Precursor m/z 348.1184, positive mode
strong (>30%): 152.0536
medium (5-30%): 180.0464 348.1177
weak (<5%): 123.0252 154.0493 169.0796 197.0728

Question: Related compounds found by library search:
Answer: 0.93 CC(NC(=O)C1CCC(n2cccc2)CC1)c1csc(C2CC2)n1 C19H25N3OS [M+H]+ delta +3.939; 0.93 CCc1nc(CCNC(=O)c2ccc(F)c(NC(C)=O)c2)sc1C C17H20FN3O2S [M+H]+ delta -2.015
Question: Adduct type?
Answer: [M+H]+
Question: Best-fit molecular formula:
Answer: C17H18FN3O2S
Question: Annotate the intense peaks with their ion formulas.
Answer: 180.0464 C9H7FNO2+; 169.0796 C8H13N2S+
Question: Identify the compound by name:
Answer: 2-[(3-fluorophenyl)formamido]-N-[1-(1,3-thiazol-2-yl)cyclopentyl]acetamide
Question: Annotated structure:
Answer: O=C(CNC(=O)c1cccc(F)c1)NC1(c2nccs2)CCCC1
Question: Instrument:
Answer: Bruker timsTOF Pro 2
Question: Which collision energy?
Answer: 20 eV
Question: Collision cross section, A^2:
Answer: 178.7
